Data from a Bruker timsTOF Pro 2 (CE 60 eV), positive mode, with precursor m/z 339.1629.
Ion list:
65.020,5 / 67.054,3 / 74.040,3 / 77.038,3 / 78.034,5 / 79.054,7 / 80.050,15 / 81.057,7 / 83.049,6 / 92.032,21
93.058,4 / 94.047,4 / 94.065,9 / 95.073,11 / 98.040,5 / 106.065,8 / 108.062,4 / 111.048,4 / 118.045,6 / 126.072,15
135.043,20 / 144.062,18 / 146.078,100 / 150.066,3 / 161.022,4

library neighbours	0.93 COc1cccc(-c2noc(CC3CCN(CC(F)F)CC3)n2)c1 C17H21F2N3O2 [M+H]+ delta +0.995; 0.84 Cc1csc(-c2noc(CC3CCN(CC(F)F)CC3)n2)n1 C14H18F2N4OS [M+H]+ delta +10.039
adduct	[M+H]+
candidate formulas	C16H20F2N4O2 (+0.6 ppm), C13H24ClF5N2 (+2.4 ppm), C10H23ClN8O3 (-7.5 ppm), C14H19F5N4 (+7.8 ppm), C14H22N6O2S (+9.3 ppm); 46 CHNOPSFCl formulas within 10 ppm
formula	C16H20F2N4O2
fragments	146.078 C7H10F2N+; 126.072 C7H9FN+; 94.065 C6H8N+; 92.032 C3H4F2N+; 80.050 C5H6N+
smiles	COc1ncccc1-c1noc(CC2CCN(CC(F)F)CC2)n1
